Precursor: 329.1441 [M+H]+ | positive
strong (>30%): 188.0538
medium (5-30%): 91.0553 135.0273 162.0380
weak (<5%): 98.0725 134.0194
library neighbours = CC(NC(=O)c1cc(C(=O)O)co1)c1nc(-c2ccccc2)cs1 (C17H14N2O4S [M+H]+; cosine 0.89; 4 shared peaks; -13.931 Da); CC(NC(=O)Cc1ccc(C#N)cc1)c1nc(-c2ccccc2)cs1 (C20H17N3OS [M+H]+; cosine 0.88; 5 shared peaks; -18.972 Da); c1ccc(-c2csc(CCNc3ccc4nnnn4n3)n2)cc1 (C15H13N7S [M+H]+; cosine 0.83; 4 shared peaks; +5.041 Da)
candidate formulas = C13H28O5S2 (-3.0 ppm), C17H20N4OS (+3.2 ppm), C21H22ClF (-7.9 ppm); 48 CHNOPSFCl formulas within 10 ppm
formula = C17H20N4OS
smiles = CC(C)c1nc(CNC(C)c2nc(-c3ccccc3)cs2)no1
instrument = Bruker timsTOF Pro 2
collision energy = 40 eV
ccs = 177.0
